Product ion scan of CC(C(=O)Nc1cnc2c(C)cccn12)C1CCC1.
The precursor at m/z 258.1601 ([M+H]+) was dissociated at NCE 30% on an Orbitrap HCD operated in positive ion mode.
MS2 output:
30-100%	55.0541 / 83.0854 / 258.1602
5-30%	121.0760 / 148.0869
